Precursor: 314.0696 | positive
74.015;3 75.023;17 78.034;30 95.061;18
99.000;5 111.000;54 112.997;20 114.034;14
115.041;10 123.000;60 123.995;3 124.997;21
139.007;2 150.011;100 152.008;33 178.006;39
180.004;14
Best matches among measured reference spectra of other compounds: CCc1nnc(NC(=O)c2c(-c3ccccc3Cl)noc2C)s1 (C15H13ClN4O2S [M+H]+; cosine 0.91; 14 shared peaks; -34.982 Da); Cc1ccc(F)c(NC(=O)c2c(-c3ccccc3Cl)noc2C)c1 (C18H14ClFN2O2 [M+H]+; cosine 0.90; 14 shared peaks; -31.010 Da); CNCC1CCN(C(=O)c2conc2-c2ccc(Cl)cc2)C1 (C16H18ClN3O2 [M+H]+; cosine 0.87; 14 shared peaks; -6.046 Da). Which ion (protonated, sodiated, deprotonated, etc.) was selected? [M+H]+. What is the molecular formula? C16H12ClN3O2. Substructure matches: amide, benzene ring, pyridine, aryl chloride. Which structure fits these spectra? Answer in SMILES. Cc1onc(-c2ccccc2Cl)c1C(=O)Nc1ccccn1. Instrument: Bruker timsTOF Pro 2. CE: 60 eV. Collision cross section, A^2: 166.3.
